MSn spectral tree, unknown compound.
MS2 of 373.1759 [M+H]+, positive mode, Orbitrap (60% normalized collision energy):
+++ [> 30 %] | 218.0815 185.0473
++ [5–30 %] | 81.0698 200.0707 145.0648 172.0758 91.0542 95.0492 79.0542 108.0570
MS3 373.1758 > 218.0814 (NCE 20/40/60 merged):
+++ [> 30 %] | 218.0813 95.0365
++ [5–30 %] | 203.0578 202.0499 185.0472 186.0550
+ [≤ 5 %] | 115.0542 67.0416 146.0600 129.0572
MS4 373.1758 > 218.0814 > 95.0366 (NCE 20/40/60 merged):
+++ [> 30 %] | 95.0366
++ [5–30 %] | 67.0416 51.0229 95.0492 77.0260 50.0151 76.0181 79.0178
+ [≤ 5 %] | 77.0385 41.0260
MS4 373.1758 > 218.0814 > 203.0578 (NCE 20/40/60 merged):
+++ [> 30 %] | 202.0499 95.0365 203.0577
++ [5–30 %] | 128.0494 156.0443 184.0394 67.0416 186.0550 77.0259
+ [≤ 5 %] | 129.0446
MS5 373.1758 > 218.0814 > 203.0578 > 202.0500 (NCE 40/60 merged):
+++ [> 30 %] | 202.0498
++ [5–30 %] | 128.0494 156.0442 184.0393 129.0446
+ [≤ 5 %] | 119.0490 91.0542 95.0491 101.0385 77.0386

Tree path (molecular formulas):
C20H25N2O5+ -(C8H13NO2)-> C12H12NO3+ -(C7H7O2)-> C5H5NO+
C20H25N2O5+ -(C8H13NO2)-> C12H12NO3+ -(CH3)-> C11H9NO3+ -(H)-> C11H8NO3+
Molecular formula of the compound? C20H24N2O5
Identify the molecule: N-[4-(2-hydroxyethyl)oxan-4-yl]-5-(3-methoxyphenoxy)pyridine-2-carboxamide
Proposed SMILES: COc1cccc(Oc2ccc(C(=O)NC3(CCO)CCOCC3)nc2)c1
